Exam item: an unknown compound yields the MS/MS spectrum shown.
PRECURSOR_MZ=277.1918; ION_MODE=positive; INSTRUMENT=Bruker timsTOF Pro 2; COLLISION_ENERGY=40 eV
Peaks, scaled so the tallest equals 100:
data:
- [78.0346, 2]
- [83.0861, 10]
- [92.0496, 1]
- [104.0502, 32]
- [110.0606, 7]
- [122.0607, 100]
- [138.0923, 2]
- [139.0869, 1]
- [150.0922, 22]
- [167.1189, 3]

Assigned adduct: [M+H]+. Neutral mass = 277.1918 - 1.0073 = 276.1845 Da.
Filtering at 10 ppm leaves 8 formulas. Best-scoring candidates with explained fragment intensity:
C16H24N2O2 +2.7 ppm, 99%
C11H25ClN6 +5.8 ppm, 18%
C9H21FN8O +8.3 ppm, 13%
m/z 167.1189 unexplained by C11H25ClN6; explained by C16H24N2O2 as C9H15N2O+.
The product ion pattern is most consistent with C16H24N2O2 (mass error +2.7 ppm, RDBE 6).
Going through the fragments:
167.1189 C9H15N2O+, loss of C7H10O
150.0922 C9H12NO+, loss of C7H13NO
122.0607 C7H8NO+, loss of C9H17NO
110.0606 C6H8NO+, loss of C10H17NO
104.0502 C7H6N+, loss of C9H19NO2
83.0861 C6H11+, loss of C10H14N2O2
Compound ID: N-[2-(6-ethoxypyridin-2-yl)ethyl]-2,4-dimethylpent-4-enamide; molecular formula C16H24N2O2; SMILES C=C(C)CC(C)C(=O)NCCc1cccc(OCC)n1
